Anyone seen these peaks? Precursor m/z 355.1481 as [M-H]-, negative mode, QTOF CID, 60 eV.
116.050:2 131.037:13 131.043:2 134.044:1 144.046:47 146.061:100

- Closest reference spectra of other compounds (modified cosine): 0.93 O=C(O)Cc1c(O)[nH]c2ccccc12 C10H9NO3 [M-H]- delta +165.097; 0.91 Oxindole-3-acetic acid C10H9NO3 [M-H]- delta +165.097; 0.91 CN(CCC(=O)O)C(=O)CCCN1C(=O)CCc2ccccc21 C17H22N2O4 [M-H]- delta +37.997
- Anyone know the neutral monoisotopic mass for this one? 356.1558
- Possible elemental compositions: C10H22F2N8O2S (-0.2 ppm), C20H24N2O2S (-1.3 ppm), C13H18F2N8O2 (+9.3 ppm), C15H24N4O4S (+10.0 ppm); 72 CHNOPSFCl formulas within 10 ppm
- what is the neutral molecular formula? C20H24N2O2S
- Which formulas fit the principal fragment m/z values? 146.061 C9H8NO-, 144.046 C9H6NO-, 131.037 C8H5NO-
- Structure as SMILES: O=C(NC1CCCc2[nH]c(=O)ccc21)C1(c2cccs2)CCCCC1
